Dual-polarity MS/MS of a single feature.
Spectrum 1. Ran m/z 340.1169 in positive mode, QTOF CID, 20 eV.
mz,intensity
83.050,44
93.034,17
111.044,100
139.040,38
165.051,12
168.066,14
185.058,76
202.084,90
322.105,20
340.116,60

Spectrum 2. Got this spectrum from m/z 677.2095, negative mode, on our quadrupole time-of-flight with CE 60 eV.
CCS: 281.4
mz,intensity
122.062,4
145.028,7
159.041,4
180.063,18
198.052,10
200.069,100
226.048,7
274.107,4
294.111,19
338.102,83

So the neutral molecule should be 339.1096 from 340.1169 as [M+H]+; 339.1084 from 677.2095 as [2M-H]-.
{"formula": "C17H16F3NO3", "fragments": "from the [M+H]+ precursor, 202.084 C10H11F3N+; 185.058 C10H8F3+; 139.040 C7H7O3+; 111.044 C6H7O2+; 83.050 C5H7O+", "smiles": "O=C(O)C12CC(C(=O)NC3CC3c3ccc(C(F)(F)F)cc3)(C1)C2"}
